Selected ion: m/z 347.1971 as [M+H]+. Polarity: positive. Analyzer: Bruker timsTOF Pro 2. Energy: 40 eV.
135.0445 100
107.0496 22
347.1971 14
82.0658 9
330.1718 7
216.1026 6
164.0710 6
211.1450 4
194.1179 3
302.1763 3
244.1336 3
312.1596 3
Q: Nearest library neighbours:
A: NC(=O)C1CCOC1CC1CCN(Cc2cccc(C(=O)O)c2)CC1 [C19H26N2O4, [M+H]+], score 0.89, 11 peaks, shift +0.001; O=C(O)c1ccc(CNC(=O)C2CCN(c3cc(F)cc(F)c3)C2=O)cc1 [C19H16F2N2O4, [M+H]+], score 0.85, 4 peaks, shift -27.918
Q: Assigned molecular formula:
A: C19H26N2O4
Q: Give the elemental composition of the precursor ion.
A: C19H27N2O4+
Q: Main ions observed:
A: 135.0445 C8H7O2+; 107.0496 C7H7O+; 82.0658 C5H8N+
Q: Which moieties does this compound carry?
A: carboxylic acid; amide; tertiary amine; benzene ring; piperidine
Q: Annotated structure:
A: NC(=O)C1CCOC1CC1CCN(Cc2ccc(C(=O)O)cc2)CC1
